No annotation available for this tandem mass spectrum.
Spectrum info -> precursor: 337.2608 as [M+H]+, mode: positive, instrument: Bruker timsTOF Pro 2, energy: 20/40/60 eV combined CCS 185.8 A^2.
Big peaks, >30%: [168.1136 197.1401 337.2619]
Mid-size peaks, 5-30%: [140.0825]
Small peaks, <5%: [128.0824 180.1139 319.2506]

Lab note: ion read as [M+H]+, so M = 337.2608 - 1.0073 = 336.2535 Da.
Taking C18H32N4O2 from the 11 candidates at 10 ppm (+3.0 ppm error, RDBE 5).
Sub-formulas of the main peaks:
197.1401 C9H17N4O+, loss of C9H16O
180.1139 C9H14N3O+, loss of C9H19NO
168.1136 C8H14N3O+, loss of C10H19NO
140.0825 C6H10N3O+, loss of C12H23NO
128.0824 C5H10N3O+, loss of C13H23NO
What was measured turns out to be CCCCC(CC)CC(=O)N1CCCC(c2nnc(CO)n2C)C1, i.e. C18H32N4O2.
